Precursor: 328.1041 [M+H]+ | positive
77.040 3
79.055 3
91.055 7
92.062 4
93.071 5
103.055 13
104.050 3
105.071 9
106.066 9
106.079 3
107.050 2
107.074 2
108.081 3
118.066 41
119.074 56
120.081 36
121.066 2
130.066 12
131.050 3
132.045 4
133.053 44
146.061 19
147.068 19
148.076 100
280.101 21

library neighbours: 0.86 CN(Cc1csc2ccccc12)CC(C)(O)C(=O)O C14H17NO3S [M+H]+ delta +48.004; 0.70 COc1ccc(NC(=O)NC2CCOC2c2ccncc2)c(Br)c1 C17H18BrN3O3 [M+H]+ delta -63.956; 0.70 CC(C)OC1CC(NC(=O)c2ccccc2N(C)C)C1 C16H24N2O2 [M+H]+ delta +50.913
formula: C15H21NO3S2
fragments: 148.076 C9H10NO+; 133.053 C8H7NO+; 119.074 C8H9N+
diagnostic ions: 91.055 = benzyl/tropylium
smiles: CSCc1cccc(NC(=O)CS(=O)(=O)C2CCCC2)c1
name: 2-(cyclopentanesulfonyl)-N-{3-[(methylsulfanyl)methyl]phenyl}acetamide
instrument: Bruker timsTOF Pro 2
collision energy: 40 eV
ccs: 182.2
